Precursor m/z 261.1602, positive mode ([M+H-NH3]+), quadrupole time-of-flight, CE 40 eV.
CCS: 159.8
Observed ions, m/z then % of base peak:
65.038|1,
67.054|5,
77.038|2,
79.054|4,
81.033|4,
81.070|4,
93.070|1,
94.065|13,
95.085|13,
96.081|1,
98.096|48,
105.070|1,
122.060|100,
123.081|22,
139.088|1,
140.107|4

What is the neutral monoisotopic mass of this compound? 277.1790. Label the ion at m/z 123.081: C8H11O+. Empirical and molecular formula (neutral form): C15H23N3O2. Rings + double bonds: 6. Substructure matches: amide. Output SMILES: Cc1cc(C)c(C(=O)NC2(CC(N)=O)CCCCC2)[nH]1.
